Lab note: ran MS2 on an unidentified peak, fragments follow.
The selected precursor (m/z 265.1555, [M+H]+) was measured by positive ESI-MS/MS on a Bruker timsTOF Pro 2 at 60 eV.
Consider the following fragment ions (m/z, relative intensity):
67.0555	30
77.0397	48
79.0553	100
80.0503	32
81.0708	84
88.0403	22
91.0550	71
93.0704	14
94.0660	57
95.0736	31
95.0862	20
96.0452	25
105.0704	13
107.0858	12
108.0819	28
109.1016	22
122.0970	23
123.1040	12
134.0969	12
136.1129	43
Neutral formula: C14H20N2O3. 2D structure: Cc1cc(CN2C(C(=O)O)CC3CCCCC32)no1.
